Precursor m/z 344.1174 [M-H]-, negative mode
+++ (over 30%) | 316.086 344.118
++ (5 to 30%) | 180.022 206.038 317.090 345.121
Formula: C18H20ClN3O2
Neutral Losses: C2H4 (ethylene) to 316.086
Smiles: O=C(CCc1nc(C2CC2)no1)NC1(c2ccc(Cl)cc2)CCC1
Instrument: Bruker timsTOF Pro 2
Collision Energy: 20 eV
Ccs: 189.0
